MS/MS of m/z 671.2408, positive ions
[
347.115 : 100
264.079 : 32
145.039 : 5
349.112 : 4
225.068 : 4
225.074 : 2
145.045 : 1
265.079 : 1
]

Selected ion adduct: [2M+Na]+. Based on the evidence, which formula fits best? C14H20N4O3S. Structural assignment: NS(=O)(=O)c1ccccc1N1CCN(C(=O)NC2CC2)CC1. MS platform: Bruker timsTOF Pro 2. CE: 60 eV. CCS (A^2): 241.9.
